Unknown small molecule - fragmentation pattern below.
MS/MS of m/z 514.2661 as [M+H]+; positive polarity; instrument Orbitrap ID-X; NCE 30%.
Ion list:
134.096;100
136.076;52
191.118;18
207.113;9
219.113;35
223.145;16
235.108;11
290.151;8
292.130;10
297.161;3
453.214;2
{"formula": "C26H35N5O6", "name": "DAMGO", "smiles": "CC(NC(=O)C(N)Cc1ccc(O)cc1)C(=O)NCC(=O)N(C)C(Cc1ccccc1)C(=O)NCCO"}
